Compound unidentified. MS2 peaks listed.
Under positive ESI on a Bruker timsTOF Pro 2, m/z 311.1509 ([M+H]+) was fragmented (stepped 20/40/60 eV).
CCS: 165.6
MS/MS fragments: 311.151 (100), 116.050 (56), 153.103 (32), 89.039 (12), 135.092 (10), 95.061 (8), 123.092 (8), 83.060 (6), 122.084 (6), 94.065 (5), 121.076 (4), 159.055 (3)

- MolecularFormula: C17H18N4O2
- Best-matching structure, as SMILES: Cn1nccc1C1OCCC1C(=O)NCc1cccc(C#N)c1
- Structure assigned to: (2R,3R)-N-[(3-cyanophenyl)methyl]-2-(1-methyl-1H-pyrazol-5-yl)oxolane-3-carboxamide
